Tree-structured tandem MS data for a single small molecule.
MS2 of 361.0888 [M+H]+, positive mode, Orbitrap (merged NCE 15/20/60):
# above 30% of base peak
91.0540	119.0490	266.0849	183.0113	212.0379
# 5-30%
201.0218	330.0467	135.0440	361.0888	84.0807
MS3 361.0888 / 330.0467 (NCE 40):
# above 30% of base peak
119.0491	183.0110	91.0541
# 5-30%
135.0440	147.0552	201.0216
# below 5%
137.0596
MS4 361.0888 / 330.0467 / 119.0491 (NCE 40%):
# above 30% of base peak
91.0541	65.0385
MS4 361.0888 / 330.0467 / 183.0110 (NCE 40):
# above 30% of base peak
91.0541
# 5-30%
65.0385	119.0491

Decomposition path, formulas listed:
C14H21N2O5S2+, minus CH5N gives C13H16NO5S2+, minus C5H9NO4S2 gives C8H7O+
C14H21N2O5S2+, minus CH5N gives C13H16NO5S2+, minus C5H9NO2S gives C8H7O3S+
Which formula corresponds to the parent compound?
C14H20N2O5S2
Predicted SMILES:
CNS(=O)(=O)C1CCN(S(=O)(=O)c2cccc3c2OCC3)CC1
